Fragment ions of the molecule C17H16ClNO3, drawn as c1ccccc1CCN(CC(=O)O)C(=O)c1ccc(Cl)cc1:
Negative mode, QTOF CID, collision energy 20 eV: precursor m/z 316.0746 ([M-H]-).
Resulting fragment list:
{"mass": [91.0559, 111.0009, 168.0224, 180.0229, 212.0123, 229.0425, 236.1082, 254.0741, 270.0698, 272.0851, 316.0752],
 "abundance": [11, 14, 100, 37, 15, 7, 15, 5, 3, 12, 55],
 "assignment": ["C7H7-", "C6H4Cl-", "C8H7ClNO-", "C9H7ClNO-", "C9H7ClNO3-", "", "C16H14NO-", "C16H13ClN-", "C16H13ClNO-", "C16H15ClNO-", "C17H15ClNO3-"]}
CCS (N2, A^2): 178.7
